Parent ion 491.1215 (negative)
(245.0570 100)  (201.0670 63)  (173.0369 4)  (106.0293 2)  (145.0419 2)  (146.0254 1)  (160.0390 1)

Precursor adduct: [2M-H]-
Monoisotopic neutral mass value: 246.0641
What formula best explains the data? C12H10N2O4
Report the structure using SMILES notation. c1(-c2ccc3c(c2)OCCO3)cc(C(=O)O)n[nH]1
Which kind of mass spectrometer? Bruker timsTOF Pro 2
Collision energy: stepped 20/40/60 eV
CCS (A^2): 232.5
